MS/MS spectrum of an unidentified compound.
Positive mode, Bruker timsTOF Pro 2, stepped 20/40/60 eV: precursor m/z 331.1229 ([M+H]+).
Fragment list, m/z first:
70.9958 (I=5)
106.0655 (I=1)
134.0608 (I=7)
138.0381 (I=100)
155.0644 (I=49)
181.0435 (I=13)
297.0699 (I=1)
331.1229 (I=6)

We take [M+H]+, so the intact neutral weighs 331.1229 - 1.0073 = 330.1156 Da.
Taking C16H18N4O2S from the 68 candidates at 10 ppm (+1.7 ppm error, RDBE 10).
Formulas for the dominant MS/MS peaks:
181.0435 C8H9N2OS+, loss of C8H10N2O
155.0644 C7H11N2S+, loss of C9H8N2O2
138.0381 C7H8NS+, loss of C9H11N3O2
134.0608 C8H8NO+, loss of C8H11N3OS
Fragment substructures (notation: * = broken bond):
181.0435 *C(=O)NCc1csc(C2CC2)n1
155.0644 *NCc1csc(C2CC2)n1
138.0381 *Cc1csc(C2CC2)n1
134.0608 *Cc1cccc(C(N)=O)c1
Name: 3-[({[(2-cyclopropyl-1,3-thiazol-4-yl)methyl]carbamoyl}amino)methyl]benzamide; Formula: C16H18N4O2S; SMILES: NC(=O)c1cccc(CNC(=O)NCc2csc(C3CC3)n2)c1
